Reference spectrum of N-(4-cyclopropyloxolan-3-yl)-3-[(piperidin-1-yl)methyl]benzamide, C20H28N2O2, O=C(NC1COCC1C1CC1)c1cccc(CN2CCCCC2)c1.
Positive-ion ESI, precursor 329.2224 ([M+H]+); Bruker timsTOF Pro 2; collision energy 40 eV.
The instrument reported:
mass/charge | 119.050 | 160.077 | 244.134 | 91.055 | 105.071 | 134.061 | 132.082 | 329.224 | 84.082 | 118.066 | 136.077 | 106.068 | 79.055 | 81.070 | 202.123
Intensity | 100.0 | 33.9 | 26.0 | 25.1 | 12.3 | 11.9 | 11.5 | 9.0 | 8.8 | 3.0 | 2.7 | 2.6 | 2.3 | 2.3 | 2.2
label | C8H7O+ | C10H10NO+ | C15H18NO2+ | C7H7+ | - | C8H8NO+ | C9H10N+ | C20H29N2O2+ | C5H10N+ | C8H8N+ | C8H10NO+ | - | C6H7+ | C6H9+ | C13H16NO+
